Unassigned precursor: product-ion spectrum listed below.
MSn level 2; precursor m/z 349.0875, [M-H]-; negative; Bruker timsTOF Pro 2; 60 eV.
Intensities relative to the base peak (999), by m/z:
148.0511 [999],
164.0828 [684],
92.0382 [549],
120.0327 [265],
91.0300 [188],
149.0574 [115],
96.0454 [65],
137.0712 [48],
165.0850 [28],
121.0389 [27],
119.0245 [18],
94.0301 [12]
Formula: C16H16ClFN4O2
Smiles: CN(C)C(=O)c1ccc(NC(=O)NCc2ccc(F)c(Cl)c2)nc1
